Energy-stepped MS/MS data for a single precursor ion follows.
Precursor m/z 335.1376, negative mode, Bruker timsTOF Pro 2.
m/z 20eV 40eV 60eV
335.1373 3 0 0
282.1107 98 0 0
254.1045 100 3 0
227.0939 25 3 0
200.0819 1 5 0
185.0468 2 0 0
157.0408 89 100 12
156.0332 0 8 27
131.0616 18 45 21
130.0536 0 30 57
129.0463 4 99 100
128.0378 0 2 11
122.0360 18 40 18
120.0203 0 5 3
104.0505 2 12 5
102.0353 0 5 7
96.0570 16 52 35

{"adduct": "[M-H]-", "fragments": "282.1107 C13H12N7O-; 122.0360 C5H4N3O-; 104.0505 C7H6N-; 96.0570 C4H6N3-", "formula": "C16H16N8O", "smiles": "Cc1cc(NC(=O)Cc2ccc(-n3cnnn3)cc2)n(CCC#N)n1", "name": "N-[1-(2-cyanoethyl)-3-methyl-1H-pyrazol-5-yl]-2-[4-(1H-1,2,3,4-tetrazol-1-yl)phenyl]acetamide"}
